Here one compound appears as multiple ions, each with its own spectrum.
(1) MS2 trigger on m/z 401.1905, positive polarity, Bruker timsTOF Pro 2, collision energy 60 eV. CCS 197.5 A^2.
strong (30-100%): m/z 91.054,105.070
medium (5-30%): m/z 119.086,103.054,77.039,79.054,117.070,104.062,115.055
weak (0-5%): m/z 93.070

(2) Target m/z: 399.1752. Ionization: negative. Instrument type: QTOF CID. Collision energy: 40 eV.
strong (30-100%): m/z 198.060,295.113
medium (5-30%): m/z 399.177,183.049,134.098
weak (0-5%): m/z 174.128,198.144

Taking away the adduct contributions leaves 400.1832 from 401.1905 as [M+H]+; 400.1825 from 399.1752 as [M-H]-.
1. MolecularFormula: C22H28N2O3S
2. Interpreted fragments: from the [M-H]- precursor, 198.060 C9H12NO2S-, 183.049 C9H11O2S-, 134.098 C9H12N-
3. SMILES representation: C(CN1CC(CNS(=O)(=O)c2ccc(C(C)C)cc2)CC1=O)c1ccccc1
4. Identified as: N-{[5-oxo-1-(2-phenylethyl)pyrrolidin-3-yl]methyl}-4-(propan-2-yl)benzene-1-sulfonamide
